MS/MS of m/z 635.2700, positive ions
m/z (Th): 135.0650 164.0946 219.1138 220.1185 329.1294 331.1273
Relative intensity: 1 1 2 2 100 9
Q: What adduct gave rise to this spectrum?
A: [2M+Na]+
Q: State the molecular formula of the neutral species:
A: C16H22N2O2S
Q: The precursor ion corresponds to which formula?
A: C32H44N4NaO4S2+
Q: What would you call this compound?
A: 2-(2-oxopiperidin-1-yl)-N-[2-(phenylsulfanyl)propyl]acetamide
Q: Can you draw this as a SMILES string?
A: CC(CNC(=O)CN1CCCCC1=O)Sc1ccccc1
Q: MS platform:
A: Bruker timsTOF Pro 2
Q: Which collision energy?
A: 60 eV
Q: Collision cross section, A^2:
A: 250.9
